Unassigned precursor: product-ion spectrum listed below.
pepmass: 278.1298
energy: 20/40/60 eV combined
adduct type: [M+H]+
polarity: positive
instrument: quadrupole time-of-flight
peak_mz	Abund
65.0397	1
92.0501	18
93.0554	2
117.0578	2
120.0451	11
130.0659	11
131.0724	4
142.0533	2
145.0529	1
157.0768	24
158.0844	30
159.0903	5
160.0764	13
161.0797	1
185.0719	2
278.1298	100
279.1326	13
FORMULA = C17H15N3O
SMILES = Cc1ccc(C(=O)Nc2ccc(C)c3ncccc23)cn1
